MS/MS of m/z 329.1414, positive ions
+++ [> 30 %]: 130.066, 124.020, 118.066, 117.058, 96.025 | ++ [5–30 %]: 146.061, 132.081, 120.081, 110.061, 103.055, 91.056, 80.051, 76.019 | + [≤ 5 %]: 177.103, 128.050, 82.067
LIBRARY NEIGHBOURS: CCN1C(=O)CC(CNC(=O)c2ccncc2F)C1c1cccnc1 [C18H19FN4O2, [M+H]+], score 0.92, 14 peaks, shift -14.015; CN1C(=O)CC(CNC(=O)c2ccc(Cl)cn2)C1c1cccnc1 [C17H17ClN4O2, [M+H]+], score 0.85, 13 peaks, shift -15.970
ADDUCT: [M+H]+
NEUTRAL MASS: 328.1336
FORMULA: C17H17FN4O2
SMILES: CN1C(=O)CC(CNC(=O)c2ccncc2F)C1c1cccnc1
INSTRUMENT: Bruker timsTOF Pro 2
COLLISION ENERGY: 60 eV
CCS: 182.5
